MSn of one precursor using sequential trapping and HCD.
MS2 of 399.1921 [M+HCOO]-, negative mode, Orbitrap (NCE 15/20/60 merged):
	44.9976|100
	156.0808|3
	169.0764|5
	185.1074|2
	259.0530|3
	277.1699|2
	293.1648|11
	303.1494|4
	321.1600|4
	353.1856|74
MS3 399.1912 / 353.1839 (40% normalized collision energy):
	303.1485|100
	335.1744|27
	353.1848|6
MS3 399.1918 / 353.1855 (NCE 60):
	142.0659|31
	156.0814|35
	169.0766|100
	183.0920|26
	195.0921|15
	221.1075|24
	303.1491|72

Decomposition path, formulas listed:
C22H27N2O5-, minus CH2O2 gives C21H25N2O3-
Question: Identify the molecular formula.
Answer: C21H26N2O3
Question: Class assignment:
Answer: Alkaloids and derivatives > Yohimbine alkaloids
Question: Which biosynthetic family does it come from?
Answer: Alkaloids / Tryptophan alkaloids / Yohimbine-like alkaloids
Question: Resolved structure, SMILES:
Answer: COC(=O)C1C(O)CCC2CN3CCc4c([nH]c5ccccc45)C3CC21
Question: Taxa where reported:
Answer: Catharanthus roseus, Rauvolfia serpentina, Uncaria callophylla and 35 more
